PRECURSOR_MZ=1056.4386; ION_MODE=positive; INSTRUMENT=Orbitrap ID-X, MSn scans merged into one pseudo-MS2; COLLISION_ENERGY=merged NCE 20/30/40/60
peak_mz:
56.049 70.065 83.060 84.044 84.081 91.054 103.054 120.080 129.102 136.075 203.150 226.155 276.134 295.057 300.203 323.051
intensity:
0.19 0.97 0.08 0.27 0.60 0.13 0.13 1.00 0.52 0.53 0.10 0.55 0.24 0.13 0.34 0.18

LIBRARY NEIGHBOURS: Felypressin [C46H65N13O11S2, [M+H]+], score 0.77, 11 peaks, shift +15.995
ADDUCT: [M+H]+
NEUTRAL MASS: 1055.4317
FORMULA: C46H65N13O12S2
FRAGMENTS: 300.203 C13H26N5O3+, 203.150 C8H19N4O2+, 136.075 C8H10NO+, 120.080 C8H10N+, 91.054 C7H7+, 70.065 C4H8N+, 56.049 C3H6N+
RDBE: 21
CLASS: Amino acids, peptides, and analogues
SMILES: NCCCCC(NC(=O)C1CCCN1C(=O)C1CSSCC(N)C(=O)NC(Cc2ccc(O)cc2)C(=O)NC(Cc2ccccc2)C(=O)NC(CCC(N)=O)C(=O)NC(CC(N)=O)C(=O)N1)C(=O)NCC(N)=O
NAME: Lypressin
